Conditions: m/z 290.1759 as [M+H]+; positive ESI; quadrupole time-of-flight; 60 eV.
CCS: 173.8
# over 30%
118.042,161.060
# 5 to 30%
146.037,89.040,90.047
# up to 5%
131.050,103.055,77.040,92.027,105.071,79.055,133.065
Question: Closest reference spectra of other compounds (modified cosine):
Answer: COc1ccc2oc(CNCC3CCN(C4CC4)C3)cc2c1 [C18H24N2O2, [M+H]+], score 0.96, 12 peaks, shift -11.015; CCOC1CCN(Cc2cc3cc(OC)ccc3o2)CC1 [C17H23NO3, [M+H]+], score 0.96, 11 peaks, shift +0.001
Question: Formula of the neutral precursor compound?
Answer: C17H23NO3
Question: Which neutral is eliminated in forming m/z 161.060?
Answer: C7H15NO
Question: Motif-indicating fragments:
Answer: 77.040 = phenyl
Question: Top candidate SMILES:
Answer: COc1ccc2oc(CN3CCCC(CCO)C3)cc2c1
